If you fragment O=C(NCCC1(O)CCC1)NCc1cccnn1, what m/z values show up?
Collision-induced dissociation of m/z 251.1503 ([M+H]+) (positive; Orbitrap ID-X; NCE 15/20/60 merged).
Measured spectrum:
abundant [30-100%]: 65.039 [C5H5+] 81.045 [C4H5N2+] 110.071 [C5H8N3+] 116.107 [C6H14NO+] 136.051 [C6H6N3O+]
less abundant [5-30%]: 83.061 [C4H7N2+] 98.096 [C6H12N+] 233.140 [C12H17N4O+] 251.151 [C12H19N4O2+]
low abundance [0-5%]: 79.054 [C6H7+] 111.056 [C5H7N2O+]
